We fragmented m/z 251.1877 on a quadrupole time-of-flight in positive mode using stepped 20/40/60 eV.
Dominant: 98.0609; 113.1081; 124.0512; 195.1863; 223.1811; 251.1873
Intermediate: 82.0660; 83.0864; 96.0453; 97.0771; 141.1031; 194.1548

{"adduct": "[M+H]+", "formula": "C13H22N4O", "groups": "amide", "name": "1,5-dimethyl-N-[2-(1-methylcyclopentyl)ethyl]-1H-1,2,3-triazole-4-carboxamide", "smiles": "C1CCCC1(C)CCNC(=O)c1nnn(C)c1C"}
